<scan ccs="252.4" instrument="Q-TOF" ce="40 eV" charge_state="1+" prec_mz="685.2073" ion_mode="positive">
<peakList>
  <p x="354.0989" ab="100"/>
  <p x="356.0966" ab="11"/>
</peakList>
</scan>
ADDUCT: [2M+Na]+
FORMULA: C17H18ClN3O2
